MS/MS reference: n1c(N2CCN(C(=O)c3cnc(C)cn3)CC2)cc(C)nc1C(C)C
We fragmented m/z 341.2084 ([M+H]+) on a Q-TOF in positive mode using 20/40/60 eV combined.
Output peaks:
**abundant [over 30%]** 341.209
**less abundant [5 to 30%]** 93.045 121.040 164.083 178.135 190.098
**low abundance [up to 5%]** 66.034 120.056 160.087 162.103 163.110
CCS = 191.8
